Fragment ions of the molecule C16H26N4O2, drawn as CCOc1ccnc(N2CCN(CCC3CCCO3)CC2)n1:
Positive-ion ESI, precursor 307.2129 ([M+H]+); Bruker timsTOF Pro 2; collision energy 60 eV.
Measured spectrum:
70.029 (9, C3H4NO+), 81.070 (10, C6H9+), 95.025 (26, C4H3N2O+), 96.045 (19, C5H6NO+), 110.072 (12, C5H8N3+), 121.041 (10, C6H5N2O+), 138.067 (100, C6H8N3O+), 164.082 (43, C8H10N3O+)
CCS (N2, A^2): 178.2
